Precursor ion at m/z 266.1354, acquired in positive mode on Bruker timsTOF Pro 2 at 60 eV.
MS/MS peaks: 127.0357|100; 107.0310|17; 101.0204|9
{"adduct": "[M+H-CH3OH]+", "neutral_mass": "297.1540", "formula": "C16H21F2NO2", "rdbe": "6", "smiles": "COCC1CCC1NC(=O)CCCc1cc(F)ccc1F"}
